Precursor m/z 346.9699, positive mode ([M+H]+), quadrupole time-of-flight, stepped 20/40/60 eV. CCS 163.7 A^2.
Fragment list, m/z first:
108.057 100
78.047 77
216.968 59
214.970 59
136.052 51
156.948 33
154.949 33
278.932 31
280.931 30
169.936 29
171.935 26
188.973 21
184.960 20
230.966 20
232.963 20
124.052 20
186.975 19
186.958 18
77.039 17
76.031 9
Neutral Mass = 345.9623
Diagnostic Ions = 77.039 = phenyl
Formula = C11H11BrN2O4S
Smiles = COc1cc(S(=O)(=O)n2cccn2)c(OC)cc1Br
